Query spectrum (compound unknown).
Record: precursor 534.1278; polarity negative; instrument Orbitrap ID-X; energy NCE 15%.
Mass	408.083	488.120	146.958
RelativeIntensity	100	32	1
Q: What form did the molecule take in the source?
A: [M+HCOO]-
Q: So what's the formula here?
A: C25H23N5O2S2
Q: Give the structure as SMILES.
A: N#Cc1ccc2c(c1)CN(S(=O)(=O)c1cccs1)C(Cc1ccccc1)CN2Cc1cnc[nH]1
